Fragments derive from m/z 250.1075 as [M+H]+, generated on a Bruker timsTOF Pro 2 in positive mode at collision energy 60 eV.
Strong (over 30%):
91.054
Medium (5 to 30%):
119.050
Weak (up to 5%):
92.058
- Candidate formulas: C13H15NO4 (+0.5 ppm), C7H16N5O3P (+4.6 ppm), C11H12FN5O (-9.5 ppm); 10 CHNOPSFCl formulas within 10 ppm
- What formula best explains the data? C13H15NO4
- Assign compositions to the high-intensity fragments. 119.050 C8H7O+; 91.054 C7H7+
- Substructure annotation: carboxylic acid, amide, benzene ring, morpholine
- 2D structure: Cc1cccc(C(=O)N2CCOCC2C(=O)O)c1
